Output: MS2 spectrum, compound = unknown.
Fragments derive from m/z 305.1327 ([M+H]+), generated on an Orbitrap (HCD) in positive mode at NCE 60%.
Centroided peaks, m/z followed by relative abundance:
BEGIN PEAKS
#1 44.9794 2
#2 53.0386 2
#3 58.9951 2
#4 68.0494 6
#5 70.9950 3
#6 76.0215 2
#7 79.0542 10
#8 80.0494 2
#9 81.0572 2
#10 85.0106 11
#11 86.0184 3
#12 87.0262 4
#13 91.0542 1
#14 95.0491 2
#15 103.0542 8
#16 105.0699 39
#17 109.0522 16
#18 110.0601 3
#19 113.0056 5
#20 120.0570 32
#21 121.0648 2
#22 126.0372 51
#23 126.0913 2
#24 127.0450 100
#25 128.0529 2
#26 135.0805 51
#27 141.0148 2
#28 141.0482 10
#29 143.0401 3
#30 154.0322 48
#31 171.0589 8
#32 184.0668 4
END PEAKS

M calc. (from [M+H]+): 305.1327 - 1.0073 = 304.1254 Da
Only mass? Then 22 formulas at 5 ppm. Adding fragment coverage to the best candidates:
C13H21FN2O3S -0.9 ppm, 100%
C7H22FN6O2PS +2.5 ppm, 67%
C16H20N2O2S +2.9 ppm, 100%
Coverage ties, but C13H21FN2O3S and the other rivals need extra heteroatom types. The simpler C16H20N2O2S is right (+2.9 ppm; RDBE 8).
Here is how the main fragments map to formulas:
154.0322 C7H8NOS+, loss of C9H13NO
135.0805 C9H11O+, loss of C7H10N2OS
127.0450 C6H9NS+, loss of C10H12NO2
126.0372 C6H8NS+, loss of C10H13NO2
105.0699 C8H9+, loss of C8H12N2O2S
Solution: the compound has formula C16H20N2O2S and SMILES C(Cc1ccc(OC)cc1)NC(=O)Cc1sc(C)nc1C.
